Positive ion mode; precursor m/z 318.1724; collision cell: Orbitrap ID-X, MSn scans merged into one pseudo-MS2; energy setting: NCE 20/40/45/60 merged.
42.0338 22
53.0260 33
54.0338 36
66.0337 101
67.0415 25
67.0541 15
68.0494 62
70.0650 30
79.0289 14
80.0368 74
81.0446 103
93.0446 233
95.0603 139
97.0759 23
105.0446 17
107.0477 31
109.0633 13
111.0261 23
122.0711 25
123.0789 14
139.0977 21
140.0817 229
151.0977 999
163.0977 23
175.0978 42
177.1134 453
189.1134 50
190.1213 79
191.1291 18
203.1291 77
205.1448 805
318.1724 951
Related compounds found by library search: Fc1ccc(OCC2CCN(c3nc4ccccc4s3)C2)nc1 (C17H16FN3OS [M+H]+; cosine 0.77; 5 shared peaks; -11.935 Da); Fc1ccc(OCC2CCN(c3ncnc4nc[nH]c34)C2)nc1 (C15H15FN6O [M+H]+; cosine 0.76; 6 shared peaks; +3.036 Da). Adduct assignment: [M+H]+. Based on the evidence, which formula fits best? C16H20FN5O. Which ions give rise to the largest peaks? 205.1448 C11H17N4+, 177.1134 C9H13N4+, 151.0977 C7H11N4+. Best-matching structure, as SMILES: CN(C)c1ccnc(N2CCC(COc3ccc(F)cn3)C2)n1.
